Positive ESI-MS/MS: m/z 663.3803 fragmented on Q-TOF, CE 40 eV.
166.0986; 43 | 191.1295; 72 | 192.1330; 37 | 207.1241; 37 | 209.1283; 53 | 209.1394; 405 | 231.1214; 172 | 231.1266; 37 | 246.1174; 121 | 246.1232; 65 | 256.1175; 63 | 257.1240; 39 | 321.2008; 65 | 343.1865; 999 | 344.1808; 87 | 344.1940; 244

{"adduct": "[2M+Na]+", "formula": "C15H24N6O2", "precursor_ion": "C30H48N12NaO4+", "smiles": "CC(C)c1nc(CN2CCCC(O)(Cc3nncn3C)C2)no1"}
